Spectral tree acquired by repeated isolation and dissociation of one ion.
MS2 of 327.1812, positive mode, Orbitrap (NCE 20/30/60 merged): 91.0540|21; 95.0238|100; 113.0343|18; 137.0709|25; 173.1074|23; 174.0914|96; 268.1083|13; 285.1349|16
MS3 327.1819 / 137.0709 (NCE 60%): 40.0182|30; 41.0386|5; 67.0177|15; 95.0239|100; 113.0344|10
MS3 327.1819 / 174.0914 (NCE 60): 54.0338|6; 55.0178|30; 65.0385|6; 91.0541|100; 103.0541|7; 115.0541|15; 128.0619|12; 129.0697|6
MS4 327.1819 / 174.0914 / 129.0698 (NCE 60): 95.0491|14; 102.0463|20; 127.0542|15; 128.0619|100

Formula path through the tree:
C18H23N4O2+, minus C11H14N2O gives C7H9N2O+
C18H23N4O2+, minus C7H11N3O gives C11H12NO+, minus CH3NO gives C10H9+
Fragmented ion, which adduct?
[M+H]+
Neutral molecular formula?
C18H22N4O2
Structural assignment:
c1ccc(C2NC(=O)CCC2NC(=O)c2ccnn2C(C)C)cc1
Give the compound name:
rac-N-[(2R,3S)-6-oxo-2-phenylpiperidin-3-yl]-1-(propan-2-yl)-1H-pyrazole-5-carboxamide
